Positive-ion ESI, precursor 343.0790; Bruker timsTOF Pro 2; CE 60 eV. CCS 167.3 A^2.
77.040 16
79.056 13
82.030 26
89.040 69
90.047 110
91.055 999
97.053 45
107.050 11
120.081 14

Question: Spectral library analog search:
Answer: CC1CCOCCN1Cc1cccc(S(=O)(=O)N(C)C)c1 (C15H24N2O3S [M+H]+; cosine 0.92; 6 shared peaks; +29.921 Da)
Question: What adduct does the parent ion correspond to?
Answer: [M+H]+
Question: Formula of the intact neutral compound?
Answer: C14H18N2O4S2
Question: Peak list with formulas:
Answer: 91.055 C7H7+; 90.047 C7H6+; 89.040 C7H5+
Question: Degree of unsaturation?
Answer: 7
Question: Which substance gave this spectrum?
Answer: N,N-dimethyl-3-{[(5-methyl-1,2-oxazol-3-yl)methanesulfinyl]methyl}benzene-1-sulfonamide
Question: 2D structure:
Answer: Cc1cc(CS(=O)Cc2cccc(S(=O)(=O)N(C)C)c2)no1
